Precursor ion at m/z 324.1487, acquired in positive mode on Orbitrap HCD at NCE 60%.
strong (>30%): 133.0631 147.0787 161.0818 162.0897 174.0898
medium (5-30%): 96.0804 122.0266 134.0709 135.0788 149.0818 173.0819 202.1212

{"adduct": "[M+H]+", "neutral_mass": "323.1416", "candidate_formulas": "C14H21N5O2S (-0.5 ppm), C22H17N3 (-2.6 ppm), C11H19F2N5O4 (+2.8 ppm), C16H22ClN3O2 (+4.2 ppm); 17 CHNOPSFCl formulas within 5 ppm", "formula": "C14H21N5O2S", "precursor_ion": "C14H22N5O2S+", "smiles": "Cc1cc(N2CCCC(N(C)S(C)(=O)=O)C2)n2nccc2n1"}
